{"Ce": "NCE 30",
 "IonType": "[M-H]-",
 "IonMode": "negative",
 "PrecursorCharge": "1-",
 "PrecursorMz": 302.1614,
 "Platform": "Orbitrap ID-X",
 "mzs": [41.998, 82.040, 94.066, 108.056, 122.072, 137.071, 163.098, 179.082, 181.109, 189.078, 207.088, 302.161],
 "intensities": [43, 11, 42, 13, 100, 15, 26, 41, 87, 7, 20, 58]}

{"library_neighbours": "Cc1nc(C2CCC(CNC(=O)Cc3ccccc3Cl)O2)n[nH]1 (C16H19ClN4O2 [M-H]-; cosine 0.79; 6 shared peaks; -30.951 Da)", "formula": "C15H21N5O2", "smiles": "Cc1cc(C)c(C(=O)NCC2CCC(c3n[nH]c(C)n3)O2)[nH]1"}
